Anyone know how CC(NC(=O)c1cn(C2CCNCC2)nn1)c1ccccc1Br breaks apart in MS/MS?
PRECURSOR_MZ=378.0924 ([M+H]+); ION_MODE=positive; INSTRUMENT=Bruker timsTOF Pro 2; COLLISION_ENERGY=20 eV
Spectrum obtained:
moz: [82.066, 84.082, 151.087, 182.981, 196.120, 200.007, 267.012, 378.093]
h: [7, 100, 11, 36, 74, 6, 5, 20]
annotation: ["C5H8N+", "C5H10N+", null, "C8H8Br+", "C8H14N5O+", "C8H11BrN+", null, "C16H21BrN5O+"]
Collision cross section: 193.7
